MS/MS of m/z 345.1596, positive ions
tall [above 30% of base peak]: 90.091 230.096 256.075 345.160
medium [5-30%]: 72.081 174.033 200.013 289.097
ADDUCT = [M+H]+
FORMULA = C14H24N4O4S
PRECURSOR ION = C14H25N4O4S+
FRAGMENTS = 256.075 C10H14N3O3S+; 230.096 C9H16N3O2S+; 90.091 C4H12NO+
NAME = 1-[5-(tert-butylsulfamoyl)pyridin-2-yl]-3-[(2R)-1-hydroxybutan-2-yl]urea
SMILES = CCC(CO)NC(=O)Nc1ccc(S(=O)(=O)NC(C)(C)C)cn1
INSTRUMENT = Orbitrap ID-X
COLLISION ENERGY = 20% (normalized)
